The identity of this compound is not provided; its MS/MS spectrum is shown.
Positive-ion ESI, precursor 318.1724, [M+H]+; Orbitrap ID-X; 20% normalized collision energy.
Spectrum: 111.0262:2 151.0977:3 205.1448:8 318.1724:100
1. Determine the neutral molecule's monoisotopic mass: 317.1652
2. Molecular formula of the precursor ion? C16H21FN5O+
3. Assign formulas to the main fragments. 205.1448 C11H17N4+
4. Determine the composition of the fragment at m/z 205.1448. C11H17N4+
5. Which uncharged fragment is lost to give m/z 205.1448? C5H4FNO
6. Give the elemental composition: C16H20FN5O
7. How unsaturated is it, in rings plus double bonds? 9
8. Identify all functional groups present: pyridine, pyrrolidine, pyrimidine, aryl fluoride
9. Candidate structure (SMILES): CN(C)c1ccnc(N2CCC(COc3ccc(F)cn3)C2)n1
